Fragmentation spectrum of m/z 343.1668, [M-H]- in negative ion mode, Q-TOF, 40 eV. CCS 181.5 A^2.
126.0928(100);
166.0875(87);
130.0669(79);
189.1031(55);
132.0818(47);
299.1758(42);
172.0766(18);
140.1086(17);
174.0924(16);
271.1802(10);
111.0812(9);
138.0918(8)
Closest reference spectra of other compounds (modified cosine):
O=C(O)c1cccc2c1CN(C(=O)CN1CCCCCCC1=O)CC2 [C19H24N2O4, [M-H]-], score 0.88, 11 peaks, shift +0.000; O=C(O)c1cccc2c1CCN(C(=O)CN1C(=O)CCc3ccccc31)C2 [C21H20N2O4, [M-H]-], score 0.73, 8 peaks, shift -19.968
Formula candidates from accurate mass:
C19H24N2O4 (+1.4 ppm), C19H24F4O (-6.5 ppm), C19H25ClN4 (-7.8 ppm); 52 CHNOPSFCl formulas within 10 ppm
Deduce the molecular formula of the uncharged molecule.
C19H24N2O4
Substructures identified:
carboxylic acid, amide, lactam, benzene ring
Candidate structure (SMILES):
O=C(O)c1cccc2c1CCN(C(=O)CN1CCCCCCC1=O)C2
